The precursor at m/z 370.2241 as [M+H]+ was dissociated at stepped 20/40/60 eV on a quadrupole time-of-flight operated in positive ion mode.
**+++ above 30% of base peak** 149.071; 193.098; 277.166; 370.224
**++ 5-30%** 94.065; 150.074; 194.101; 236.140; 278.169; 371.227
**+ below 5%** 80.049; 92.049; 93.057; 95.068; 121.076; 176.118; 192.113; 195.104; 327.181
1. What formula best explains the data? C20H27N5O2
2. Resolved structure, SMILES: CC1Cc2c(C(=O)N3CCN(Cc4cccnc4)CC3)nn(C)c2C(C)O1
